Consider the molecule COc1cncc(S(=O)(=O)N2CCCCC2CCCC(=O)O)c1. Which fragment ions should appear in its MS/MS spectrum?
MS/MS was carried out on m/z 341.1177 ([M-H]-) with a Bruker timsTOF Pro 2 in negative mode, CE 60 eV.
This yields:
172.0060 3
171.9940 2
157.9909 6
156.9850 4
121.0406 8
110.0251 25
109.0187 4
109.0154 7
108.0463 32
108.0334 11
93.0227 100
81.0219 18
CCS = 174.4
